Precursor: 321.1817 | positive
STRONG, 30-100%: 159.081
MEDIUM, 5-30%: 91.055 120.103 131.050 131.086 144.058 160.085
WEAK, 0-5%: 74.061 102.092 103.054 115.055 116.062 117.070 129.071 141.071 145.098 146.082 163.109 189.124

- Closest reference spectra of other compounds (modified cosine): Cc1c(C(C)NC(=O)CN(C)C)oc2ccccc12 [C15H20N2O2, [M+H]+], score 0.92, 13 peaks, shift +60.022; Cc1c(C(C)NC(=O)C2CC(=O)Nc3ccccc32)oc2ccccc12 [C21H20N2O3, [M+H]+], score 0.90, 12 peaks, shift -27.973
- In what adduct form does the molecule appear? [M+H]+
- What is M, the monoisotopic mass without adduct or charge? 320.1736
- State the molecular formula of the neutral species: C17H24N2O4
- Resolved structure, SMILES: COCCC(CO)NC(=O)NC(C)c1oc2ccccc2c1C
- Instrument: Bruker timsTOF Pro 2
- Energy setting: 20/40/60 eV combined
- CCS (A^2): 174.1
